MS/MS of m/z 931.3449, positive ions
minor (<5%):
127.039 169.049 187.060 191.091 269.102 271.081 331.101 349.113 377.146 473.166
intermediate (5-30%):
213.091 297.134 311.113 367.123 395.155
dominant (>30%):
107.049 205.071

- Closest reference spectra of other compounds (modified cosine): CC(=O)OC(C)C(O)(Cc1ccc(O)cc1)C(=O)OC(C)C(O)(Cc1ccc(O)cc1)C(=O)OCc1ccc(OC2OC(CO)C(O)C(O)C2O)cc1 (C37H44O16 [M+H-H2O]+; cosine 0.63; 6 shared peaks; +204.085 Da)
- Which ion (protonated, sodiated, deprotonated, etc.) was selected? [M+H]+
- Composition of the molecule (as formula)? C42H58O23
- Which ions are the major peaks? 311.113 C15H19O7+, 205.071 C8H13O6+, 187.060 C8H11O5+, 169.049 C8H9O4+, 107.049 C7H7O+
- What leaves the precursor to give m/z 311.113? C27H40O16
- What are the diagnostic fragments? 107.049 = hydroxybenzyl
- What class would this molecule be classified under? Organic oxygen compounds / Organooxygen compounds
- Compound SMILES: CC(=O)OCC1OC(OC(CC(=O)OCc2ccc(OC3OC(CO)C(O)C(O)C3O)cc2)(CC(C)C)C(=O)OCc2ccc(OC3OC(CO)C(O)C(O)C3O)cc2)C(O)C(O)C1O
- Record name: Gymnoside III
- Instrument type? Orbitrap ID-X
- Collision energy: NCE 15
